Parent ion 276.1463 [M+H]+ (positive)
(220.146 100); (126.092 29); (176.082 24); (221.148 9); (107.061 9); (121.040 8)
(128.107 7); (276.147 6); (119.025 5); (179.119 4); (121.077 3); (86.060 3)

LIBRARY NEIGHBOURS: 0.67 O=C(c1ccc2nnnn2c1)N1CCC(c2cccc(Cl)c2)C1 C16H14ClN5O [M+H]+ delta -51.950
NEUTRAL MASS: 275.1382
CANDIDATE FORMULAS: C10H18FN5O3 (-1.3 ppm), C13H17N5O2 (+2.9 ppm), C13H25NOS2 (+4.6 ppm), C8H18ClN9 (+6.0 ppm), C12H21NO6 (+7.8 ppm); 12 CHNOPSFCl formulas within 10 ppm
FORMULA: C13H17N5O2
FRAGMENTS: 128.107 C7H14NO+; 126.092 C7H12NO+
SMILES: CCCC1CN(C(=O)c2ccc3nnnn3c2)CCO1
INSTRUMENT: Bruker timsTOF Pro 2
COLLISION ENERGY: 20 eV
CCS: 171.7
